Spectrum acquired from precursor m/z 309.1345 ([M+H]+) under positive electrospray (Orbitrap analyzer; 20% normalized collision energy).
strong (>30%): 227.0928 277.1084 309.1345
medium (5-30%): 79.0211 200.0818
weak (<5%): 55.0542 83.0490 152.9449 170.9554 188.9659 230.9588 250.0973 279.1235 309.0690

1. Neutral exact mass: 308.1273
2. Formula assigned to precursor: C17H17N4O2+
3. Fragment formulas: 277.1084 C16H13N4O+, 227.0928 C12H11N4O+
4. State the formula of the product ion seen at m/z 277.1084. C16H13N4O+
5. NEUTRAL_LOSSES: CH4O (methanol) to 277.1084
6. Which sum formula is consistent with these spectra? C17H16N4O2
7. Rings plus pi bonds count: 12
8. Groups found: methoxy, benzene ring, pyrazole, pyrimidine, alkyne
9. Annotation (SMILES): n1(CC#CCOC)cnc2c(cnn2-c2ccc(C)cc2)c1=O
